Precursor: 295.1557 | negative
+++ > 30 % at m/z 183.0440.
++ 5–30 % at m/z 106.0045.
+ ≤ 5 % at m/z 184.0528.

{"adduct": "[M-H]-", "formula": "C17H20N4O", "precursor_ion": "C17H19N4O-", "smiles": "N#Cc1nc(-c2ccccc2)oc1NCCN1CCCCC1", "instrument": "Bruker timsTOF Pro 2", "collision_energy": "40 eV", "ccs": "180.6"}
